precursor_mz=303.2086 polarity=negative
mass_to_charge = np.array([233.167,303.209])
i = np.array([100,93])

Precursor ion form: [M-H]-. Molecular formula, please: C18H28N2O2. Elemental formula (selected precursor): C18H27N2O2-. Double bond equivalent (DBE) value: 6. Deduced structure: CCCC(=O)NCC(=O)NC(C)c1ccc(CC(C)C)cc1. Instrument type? Bruker timsTOF Pro 2. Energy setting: 20 eV. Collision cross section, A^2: 189.8.
